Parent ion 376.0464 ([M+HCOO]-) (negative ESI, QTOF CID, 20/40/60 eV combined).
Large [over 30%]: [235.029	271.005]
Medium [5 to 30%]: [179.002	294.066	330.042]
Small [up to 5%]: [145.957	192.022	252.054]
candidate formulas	C11H19ClFNO3S2 (+0.9 ppm), C13H15Cl2N3O3 (-2.6 ppm), C10H14ClF3N3O2P (+5.4 ppm), C9H11Cl2N9O (+5.5 ppm), C11H16ClF2NO4S (+7.7 ppm); 90 CHNOPSFCl formulas within 10 ppm
formula	C13H15Cl2N3O3
fragments	330.042 C13H14Cl2N3O3-, 271.005 C11H9Cl2N2O2-, 235.029 C11H8ClN2O2-
groups	amide; alcohol; pyridine; piperidine; aryl chloride
smiles	NC(=O)CC1(O)CCCN(C(=O)c2c(Cl)cncc2Cl)C1
name	2-[1-(3,5-dichloropyridine-4-carbonyl)-3-hydroxypiperidin-3-yl]acetamide
